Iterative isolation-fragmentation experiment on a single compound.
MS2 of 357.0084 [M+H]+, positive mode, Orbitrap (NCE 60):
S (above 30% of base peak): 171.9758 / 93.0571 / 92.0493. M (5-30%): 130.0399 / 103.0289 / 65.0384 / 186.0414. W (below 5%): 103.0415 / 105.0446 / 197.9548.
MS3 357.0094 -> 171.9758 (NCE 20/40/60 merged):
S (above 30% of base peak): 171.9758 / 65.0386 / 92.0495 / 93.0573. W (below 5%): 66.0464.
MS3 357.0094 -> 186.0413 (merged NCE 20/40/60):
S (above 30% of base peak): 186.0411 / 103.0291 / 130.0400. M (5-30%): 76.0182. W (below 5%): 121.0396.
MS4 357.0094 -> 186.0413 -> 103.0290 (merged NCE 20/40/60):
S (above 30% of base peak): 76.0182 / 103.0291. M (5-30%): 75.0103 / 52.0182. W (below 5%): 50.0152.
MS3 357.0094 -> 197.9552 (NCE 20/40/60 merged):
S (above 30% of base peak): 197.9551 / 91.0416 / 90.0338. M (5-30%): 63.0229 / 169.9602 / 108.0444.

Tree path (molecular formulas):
C14H10BrN6O+ -(C8H3N5O)-> C6H7BrN+
C14H10BrN6O+ -(C6H6BrN)-> C8H4N5O+ -(C2HN3O)-> C6H3N2+
C14H10BrN6O+ -(C7H5N5)-> C7H5BrNO+
Formula	C14H9BrN6O
Smiles	N#Cc1ccc(NC(=O)Nc2ccccc2Br)c2n[nH]nc12
